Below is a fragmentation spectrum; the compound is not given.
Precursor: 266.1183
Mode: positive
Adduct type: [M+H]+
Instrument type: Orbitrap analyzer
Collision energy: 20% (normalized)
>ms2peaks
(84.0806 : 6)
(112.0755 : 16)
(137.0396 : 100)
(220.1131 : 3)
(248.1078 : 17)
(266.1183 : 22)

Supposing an [M+H]+ ion, M works out to 266.1183 - 1.0073 = 265.1110 Da.
We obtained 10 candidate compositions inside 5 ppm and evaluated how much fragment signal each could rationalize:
C14H16FNO3 -1.5 ppm, 100%
C9H17ClFN5O +1.7 ppm, 15%
C8H17FN5O2P +2.4 ppm, 15%
C17H15NO2 +2.8 ppm, 15%
C7H13F2N7O2 +4.3 ppm, 86%
Peak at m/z 220.1131: consistent with C13H15FNO+ from C14H16FNO3, impossible for C7H13F2N7O2.
The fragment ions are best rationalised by C14H16FNO3 (delta -1.5 ppm, RDBE 7).
So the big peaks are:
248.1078 C14H15FNO2+, loss of water (H2O)
137.0396 C8H6FO+, loss of C6H11NO2
112.0755 C6H10NO+, loss of C8H7FO2
84.0806 C5H10N+, loss of C9H7FO3; tetrahydropyridinium (piperidine type)
Record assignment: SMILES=Cc1cc(C(=O)N2CCCC(C(=O)O)C2)ccc1F; formula=C14H16FNO3
